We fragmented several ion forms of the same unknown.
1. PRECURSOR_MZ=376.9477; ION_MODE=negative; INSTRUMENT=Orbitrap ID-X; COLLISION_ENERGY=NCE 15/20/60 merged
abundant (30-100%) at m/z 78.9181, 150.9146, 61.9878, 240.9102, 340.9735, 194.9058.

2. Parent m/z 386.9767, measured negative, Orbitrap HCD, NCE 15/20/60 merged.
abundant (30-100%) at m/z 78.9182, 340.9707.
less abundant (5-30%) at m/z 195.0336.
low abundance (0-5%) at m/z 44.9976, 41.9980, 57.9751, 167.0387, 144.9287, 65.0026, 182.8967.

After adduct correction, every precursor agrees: 341.9783 from 376.9477 as [M+Cl]-; 341.9785 from 386.9767 as [M+HCOO]-.
From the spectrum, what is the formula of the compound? C11H11BrN4O2S
Peak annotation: from the [M+HCOO]- precursor, 340.9707 C11H10BrN4O2S-; 78.9182 Br-
Report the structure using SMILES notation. Cc1nnc(N2CC(NC(=O)c3ccc(Br)o3)C2)s1
Name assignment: 5-Bromo-N-[1-(5-methyl-1,3,4-thiadiazol-2-yl)azetidin-3-yl]furan-2-carboxamide
